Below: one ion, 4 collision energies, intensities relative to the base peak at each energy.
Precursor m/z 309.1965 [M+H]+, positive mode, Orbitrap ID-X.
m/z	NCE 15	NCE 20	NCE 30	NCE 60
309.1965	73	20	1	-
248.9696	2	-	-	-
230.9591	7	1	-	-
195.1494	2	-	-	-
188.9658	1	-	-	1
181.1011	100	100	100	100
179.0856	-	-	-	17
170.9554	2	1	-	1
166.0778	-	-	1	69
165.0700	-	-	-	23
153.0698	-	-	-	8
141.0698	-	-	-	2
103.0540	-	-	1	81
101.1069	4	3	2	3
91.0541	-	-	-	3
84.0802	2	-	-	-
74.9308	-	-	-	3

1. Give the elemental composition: C20H24N2O
2. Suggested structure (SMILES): CN1CCN(C(=O)C(C)(c2ccccc2)c2ccccc2)CC1
3. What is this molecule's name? 1-(2,2-diphenylpropanoyl)-4-methylpiperazine
